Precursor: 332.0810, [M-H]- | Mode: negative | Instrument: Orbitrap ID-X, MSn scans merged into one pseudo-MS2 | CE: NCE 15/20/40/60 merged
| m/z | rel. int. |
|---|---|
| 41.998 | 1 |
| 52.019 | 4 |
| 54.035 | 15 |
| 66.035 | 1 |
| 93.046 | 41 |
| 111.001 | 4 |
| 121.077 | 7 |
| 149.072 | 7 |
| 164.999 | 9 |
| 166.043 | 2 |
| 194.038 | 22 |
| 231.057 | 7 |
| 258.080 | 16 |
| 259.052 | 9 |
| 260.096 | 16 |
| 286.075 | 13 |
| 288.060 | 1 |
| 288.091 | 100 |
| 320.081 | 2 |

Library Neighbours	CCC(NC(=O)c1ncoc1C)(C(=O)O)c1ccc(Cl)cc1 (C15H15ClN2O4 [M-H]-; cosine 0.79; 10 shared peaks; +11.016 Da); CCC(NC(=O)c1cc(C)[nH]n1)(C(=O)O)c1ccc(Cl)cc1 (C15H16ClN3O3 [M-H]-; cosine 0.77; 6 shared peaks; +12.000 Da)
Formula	C16H16ClN3O3
Fragments	288.091 C15H15ClN3O-, 286.075 C15H13ClN3O-, 260.096 C14H15ClN3-, 258.080 C14H13ClN3-, 194.038 C10H9ClNO-, 164.999 C8H4ClNO-, 93.046 C5H5N2-, 54.035 C3H4N-
Groups	carboxylic acid; amide; benzene ring; pyrimidine; aryl chloride
Smiles	CCC(NC(=O)c1ccnc(C)n1)(C(=O)O)c1ccc(Cl)cc1
